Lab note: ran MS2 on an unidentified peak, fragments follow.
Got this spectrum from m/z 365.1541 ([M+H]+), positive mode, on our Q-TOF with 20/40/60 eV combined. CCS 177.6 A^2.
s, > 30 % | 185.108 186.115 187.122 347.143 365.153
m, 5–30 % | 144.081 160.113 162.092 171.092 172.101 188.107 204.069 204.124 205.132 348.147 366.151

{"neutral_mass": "364.1457", "precursor_ion": "C18H25N2O4S+", "fragments": "347.143 C18H23N2O3S+; 186.115 C12H14N2+; 185.108 C12H13N2+", "formula": "C18H24N2O4S", "groups": "amide; benzene ring", "smiles": "CC(=O)N1CCc2cc(C(=O)N3CCC(C)(C)S(=O)(=O)CC3)ccc21"}
